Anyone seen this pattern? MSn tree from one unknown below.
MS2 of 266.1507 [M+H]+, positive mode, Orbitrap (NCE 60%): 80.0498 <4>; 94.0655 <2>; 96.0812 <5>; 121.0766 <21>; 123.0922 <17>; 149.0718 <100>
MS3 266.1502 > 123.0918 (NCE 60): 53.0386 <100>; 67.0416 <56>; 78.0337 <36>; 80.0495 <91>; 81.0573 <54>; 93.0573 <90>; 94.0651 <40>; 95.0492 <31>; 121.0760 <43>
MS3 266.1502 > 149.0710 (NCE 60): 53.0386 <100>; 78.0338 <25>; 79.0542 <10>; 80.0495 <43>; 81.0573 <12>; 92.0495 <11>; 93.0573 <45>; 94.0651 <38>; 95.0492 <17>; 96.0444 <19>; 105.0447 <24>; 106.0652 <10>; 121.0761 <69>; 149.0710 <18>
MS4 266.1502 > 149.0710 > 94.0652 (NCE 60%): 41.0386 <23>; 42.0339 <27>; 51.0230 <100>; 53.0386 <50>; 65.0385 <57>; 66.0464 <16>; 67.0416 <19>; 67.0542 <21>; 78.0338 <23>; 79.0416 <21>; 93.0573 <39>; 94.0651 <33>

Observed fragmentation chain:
C13H20N3O3+ -(C6H9NO3)-> C7H11N2+
C13H20N3O3+ -(C5H11NO2)-> C8H9N2O+ -(C2HNO)-> C6H8N+
{"formula": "C13H19N3O3", "smiles": "Cc1ccc(NC(=O)NC2(CO)CCOC2)c(C)n1"}
